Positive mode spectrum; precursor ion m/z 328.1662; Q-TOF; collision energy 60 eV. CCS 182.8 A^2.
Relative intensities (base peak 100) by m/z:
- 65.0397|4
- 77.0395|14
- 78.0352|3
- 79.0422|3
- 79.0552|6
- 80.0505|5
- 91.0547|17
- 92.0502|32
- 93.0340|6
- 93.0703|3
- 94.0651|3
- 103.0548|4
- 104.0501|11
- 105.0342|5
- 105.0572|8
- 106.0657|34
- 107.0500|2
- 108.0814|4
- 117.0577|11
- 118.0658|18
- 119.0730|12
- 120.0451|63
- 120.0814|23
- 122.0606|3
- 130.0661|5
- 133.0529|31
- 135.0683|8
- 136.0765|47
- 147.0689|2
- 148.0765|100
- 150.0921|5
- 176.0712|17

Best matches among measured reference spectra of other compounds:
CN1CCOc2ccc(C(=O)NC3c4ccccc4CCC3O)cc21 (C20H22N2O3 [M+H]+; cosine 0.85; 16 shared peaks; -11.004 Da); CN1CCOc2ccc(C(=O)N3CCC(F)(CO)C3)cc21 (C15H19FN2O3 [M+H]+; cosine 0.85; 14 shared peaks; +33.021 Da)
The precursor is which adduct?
[M+H]+
Monoisotopic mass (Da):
327.1583
Which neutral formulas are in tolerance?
C18H21N3O3 (+1.9 ppm), C15H28ClF2NS (-3.0 ppm), C17H26ClNO3 (-3.7 ppm), C12H23F2N3O5 (-5.1 ppm), C13H19F2N7O (-9.1 ppm); 36 CHNOPSFCl formulas within 10 ppm
Deduce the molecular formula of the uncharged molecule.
C18H21N3O3
Rings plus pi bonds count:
10
Tentative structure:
CN1CCOc2ccc(C(=O)NCC(CO)c3cccnc3)cc21
Exam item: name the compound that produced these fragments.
N-[3-hydroxy-2-(pyridin-3-yl)propyl]-4-methyl-3,4-dihydro-2H-1,4-benzoxazine-6-carboxamide
